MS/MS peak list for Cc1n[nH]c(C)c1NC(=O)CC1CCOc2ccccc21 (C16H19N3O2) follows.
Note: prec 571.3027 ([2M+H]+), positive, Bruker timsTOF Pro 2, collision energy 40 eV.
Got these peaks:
112.0897=18%
133.0645=9% C9H9O+
286.1555=100% C16H20N3O2+
